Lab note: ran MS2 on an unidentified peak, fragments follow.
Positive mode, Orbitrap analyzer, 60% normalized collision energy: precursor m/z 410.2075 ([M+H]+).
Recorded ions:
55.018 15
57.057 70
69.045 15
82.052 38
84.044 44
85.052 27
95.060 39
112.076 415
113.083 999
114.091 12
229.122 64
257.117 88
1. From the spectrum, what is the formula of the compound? C23H27N3O4
2. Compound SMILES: Cc1c(OC(C)C(=O)NCCCn2ccnc2)ccc2c3c(c(=O)oc12)CCCC3
